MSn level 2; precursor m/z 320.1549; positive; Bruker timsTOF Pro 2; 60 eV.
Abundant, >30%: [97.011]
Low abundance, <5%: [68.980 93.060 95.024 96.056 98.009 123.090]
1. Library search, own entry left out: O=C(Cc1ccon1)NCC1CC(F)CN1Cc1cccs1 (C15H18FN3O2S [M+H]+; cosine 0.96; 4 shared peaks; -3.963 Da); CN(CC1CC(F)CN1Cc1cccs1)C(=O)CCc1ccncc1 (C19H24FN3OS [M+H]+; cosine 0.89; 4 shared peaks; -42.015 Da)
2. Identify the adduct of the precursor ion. [M+H]+
3. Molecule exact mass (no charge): 319.1467
4. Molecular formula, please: C15H21N5OS
5. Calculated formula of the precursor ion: C15H22N5OS+
6. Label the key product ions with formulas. 97.011 C5H5S+; 95.024 C4H3N2O+
7. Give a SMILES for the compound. C1CCN(C(=O)c2cn(Cc3cccs3)nn2)CC1C(C)N
